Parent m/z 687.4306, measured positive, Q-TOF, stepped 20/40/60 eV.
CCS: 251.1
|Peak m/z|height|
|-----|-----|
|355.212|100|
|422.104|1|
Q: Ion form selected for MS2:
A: [2M+Na]+
Q: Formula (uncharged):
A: C18H28N4O2
Q: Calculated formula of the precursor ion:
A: C36H56N8NaO4+
Q: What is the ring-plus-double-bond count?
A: 7
